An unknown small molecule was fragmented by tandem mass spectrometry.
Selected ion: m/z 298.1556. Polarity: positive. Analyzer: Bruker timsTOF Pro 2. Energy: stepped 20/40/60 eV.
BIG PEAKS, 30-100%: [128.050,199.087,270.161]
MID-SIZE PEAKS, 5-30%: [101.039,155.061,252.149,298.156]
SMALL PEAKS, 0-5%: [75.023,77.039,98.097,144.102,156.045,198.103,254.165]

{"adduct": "[M+H]+", "neutral_losses": "CO (carbon monoxide) to 270.161", "diagnostic_ions": "77.039 = phenyl", "formula": "C17H19N3O2", "rdbe": "10", "groups": "amide; lactam; benzene ring; pyridine; piperazine", "smiles": "CC(C)C1C(=O)NCCN1C(=O)c1nccc2ccccc12"}
